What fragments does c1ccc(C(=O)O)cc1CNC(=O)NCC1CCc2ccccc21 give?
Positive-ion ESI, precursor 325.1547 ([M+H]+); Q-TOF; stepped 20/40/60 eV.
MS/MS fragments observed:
131.086 -> 100 C10H11+
91.055 -> 41 C7H7+
129.070 -> 29 C10H9+
135.044 -> 26 C8H7O2+
307.145 -> 23 C19H19N2O2+
325.155 -> 22 C19H21N2O3+
146.097 -> 13 C10H12N+
148.112 -> 12 C10H14N+
CCS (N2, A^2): 173.1
